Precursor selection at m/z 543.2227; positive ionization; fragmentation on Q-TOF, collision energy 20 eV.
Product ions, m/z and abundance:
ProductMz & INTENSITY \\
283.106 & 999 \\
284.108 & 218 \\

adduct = [2M+Na]+
neutral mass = 260.1161
formula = C14H16N2O3
fragments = 283.106 C14H16N2NaO3+
